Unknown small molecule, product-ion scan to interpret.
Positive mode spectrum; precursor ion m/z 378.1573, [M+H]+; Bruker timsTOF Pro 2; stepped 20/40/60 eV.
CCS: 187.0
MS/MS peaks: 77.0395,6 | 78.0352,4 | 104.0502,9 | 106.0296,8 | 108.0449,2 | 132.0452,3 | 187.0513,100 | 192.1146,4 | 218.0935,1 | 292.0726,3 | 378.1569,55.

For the [M+H]+ case the neutral comes to 378.1573 - 1.0073 = 377.1500 Da.
With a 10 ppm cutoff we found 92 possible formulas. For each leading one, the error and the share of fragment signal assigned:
C17H20FN5O4 +0.2 ppm, 100%
C18H24N3O4P -1.1 ppm, 100%
C20H19N5O3 +3.3 ppm, 100%
Tie-break: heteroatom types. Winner C20H19N5O3 (+3.3 ppm, RDBE 14); runner-up C17H20FN5O4 needs more element kinds.
Product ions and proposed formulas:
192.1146 C10H14N3O+, loss of C10H6N2O2
187.0513 C10H7N2O2+, loss of C10H13N3O
132.0452 C8H6NO+, loss of C12H14N4O2
106.0296 C6H4NO+, loss of C14H16N4O2
78.0352 C5H4N+, loss of C15H16N4O3
77.0395 C6H5+, loss of C14H15N5O3; phenyl
Suggested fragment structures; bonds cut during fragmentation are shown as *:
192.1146 *N1CCN(C(=O)c2cccnc2)CC1
187.0513 *C(=O)c1nn(-c2ccccc2)cc1O
106.0296 *C(=O)c1cccnc1
78.0352 *c1cccnc1
Identified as 1-phenyl-3-[4-(pyridine-3-carbonyl)piperazine-1-carbonyl]-1H-pyrazol-4-ol (C20H19N5O3); SMILES: O=C(c1cccnc1)N1CCN(C(=O)c2nn(-c3ccccc3)cc2O)CC1
